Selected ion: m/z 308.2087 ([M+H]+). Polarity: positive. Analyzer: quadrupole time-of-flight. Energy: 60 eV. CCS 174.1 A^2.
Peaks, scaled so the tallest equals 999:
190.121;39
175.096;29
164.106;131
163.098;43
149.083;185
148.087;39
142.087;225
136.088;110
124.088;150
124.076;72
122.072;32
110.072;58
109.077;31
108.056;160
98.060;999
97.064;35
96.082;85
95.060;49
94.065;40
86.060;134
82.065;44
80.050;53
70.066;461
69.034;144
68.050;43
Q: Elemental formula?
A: C15H25N5O2
Q: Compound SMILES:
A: Cc1cc(N2CCN(CC(O)CN3CCCC3=O)CC2)n[nH]1
